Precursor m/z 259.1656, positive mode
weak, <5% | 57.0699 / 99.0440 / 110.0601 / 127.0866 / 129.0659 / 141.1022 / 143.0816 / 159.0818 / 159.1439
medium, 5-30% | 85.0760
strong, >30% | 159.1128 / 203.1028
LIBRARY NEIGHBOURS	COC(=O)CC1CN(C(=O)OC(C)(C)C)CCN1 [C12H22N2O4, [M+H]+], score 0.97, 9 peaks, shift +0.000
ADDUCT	[M+H]+
NEUTRAL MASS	258.1580
CANDIDATE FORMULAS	C12H22N2O4 (+1.4 ppm), C13H18N6 (-3.8 ppm), C15H21F3 (-4.7 ppm)
FORMULA	C12H22N2O4
NEUTRAL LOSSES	C4H8 (butene) to 203.1028, C5H8O2 (a Boc group, as isobutene + CO2) to 159.1128
RDBE	3
SMILES	COC(=O)CC1CNCCN1C(=O)OC(C)(C)C
INSTRUMENT	Orbitrap ID-X
COLLISION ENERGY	NCE 20
